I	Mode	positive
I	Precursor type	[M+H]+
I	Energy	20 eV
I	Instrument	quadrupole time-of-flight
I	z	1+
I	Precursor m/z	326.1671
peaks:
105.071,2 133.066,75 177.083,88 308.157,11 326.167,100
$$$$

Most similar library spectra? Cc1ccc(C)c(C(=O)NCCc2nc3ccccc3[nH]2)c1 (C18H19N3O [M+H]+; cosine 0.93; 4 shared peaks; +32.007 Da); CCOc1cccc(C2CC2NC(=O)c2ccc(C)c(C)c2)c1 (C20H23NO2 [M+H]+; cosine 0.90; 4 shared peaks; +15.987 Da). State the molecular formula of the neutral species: C19H20FN3O. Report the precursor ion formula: C19H21FN3O+. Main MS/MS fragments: 308.157 C19H19FN3+; 177.083 C10H10FN2+; 133.066 C9H9O+. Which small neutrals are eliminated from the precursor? H2O (water) to 308.157. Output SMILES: Cc1ccc(C(=O)NCCc2nc3c(F)cccc3n2C)c(C)c1.
